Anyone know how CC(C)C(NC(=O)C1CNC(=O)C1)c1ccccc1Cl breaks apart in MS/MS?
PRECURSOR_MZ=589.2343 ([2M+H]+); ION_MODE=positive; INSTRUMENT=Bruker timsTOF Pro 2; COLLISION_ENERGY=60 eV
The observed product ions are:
30-100%:
125.016
5-30%:
129.066, 112.040, 167.063
0-5%:
100.040, 121.067
CCS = 234.2
